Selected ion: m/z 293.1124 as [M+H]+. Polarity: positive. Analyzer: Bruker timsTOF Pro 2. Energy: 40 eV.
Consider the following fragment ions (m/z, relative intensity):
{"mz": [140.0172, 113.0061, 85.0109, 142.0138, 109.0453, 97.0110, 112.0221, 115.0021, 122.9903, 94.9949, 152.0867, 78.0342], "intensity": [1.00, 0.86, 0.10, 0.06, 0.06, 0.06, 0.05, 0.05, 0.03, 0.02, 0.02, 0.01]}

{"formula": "C15H17FN2OS", "smiles": "CCN(Cc1cccc(F)c1)Cc1cc(C(N)=O)cs1"}
